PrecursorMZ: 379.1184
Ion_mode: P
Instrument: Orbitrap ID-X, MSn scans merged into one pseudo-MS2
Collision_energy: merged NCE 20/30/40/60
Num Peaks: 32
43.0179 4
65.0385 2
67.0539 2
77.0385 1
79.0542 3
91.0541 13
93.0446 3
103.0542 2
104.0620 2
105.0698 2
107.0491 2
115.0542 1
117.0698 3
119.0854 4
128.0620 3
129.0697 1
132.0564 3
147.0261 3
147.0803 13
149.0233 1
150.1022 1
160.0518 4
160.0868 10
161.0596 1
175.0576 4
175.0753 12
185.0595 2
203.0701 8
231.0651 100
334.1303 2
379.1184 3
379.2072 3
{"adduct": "[M+H]+", "formula": "C22H18O6", "fragments": "231.0651 C13H11O4+; 203.0701 C12H11O3+; 175.0753 C11H11O2+; 91.0541 C7H7+; 43.0179 C2H3O+", "diagnostic_ions": "91.0541 = benzyl/tropylium", "smiles": "Cc1cc2oc(=O)c(C)c(C)c2c2c1C(=O)CC(c1ccc3c(c1)OCO3)O2"}
